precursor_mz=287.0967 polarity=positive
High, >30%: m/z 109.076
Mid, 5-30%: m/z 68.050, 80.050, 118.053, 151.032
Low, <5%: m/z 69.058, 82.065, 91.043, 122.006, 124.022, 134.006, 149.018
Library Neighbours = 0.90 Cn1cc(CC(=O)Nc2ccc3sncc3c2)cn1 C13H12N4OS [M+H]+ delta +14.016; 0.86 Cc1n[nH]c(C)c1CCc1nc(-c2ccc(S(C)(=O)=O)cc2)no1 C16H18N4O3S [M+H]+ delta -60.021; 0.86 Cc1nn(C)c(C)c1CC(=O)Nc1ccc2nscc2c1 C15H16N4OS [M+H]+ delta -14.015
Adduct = [M+H]+
Neutral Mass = 286.0888
Candidate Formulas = C8H13F3N4O4 (+1.9 ppm), C14H14N4OS (+2.1 ppm), C6H10F4N8O (-6.8 ppm), C11H20F2O2S2 (+7.5 ppm); 38 CHNOPSFCl formulas within 10 ppm
Formula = C14H14N4OS
Smiles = Cc1n[nH]c(C)c1CC(=O)Nc1ccc2sncc2c1
Instrument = Bruker timsTOF Pro 2
Collision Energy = 60 eV
Ccs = 177.7
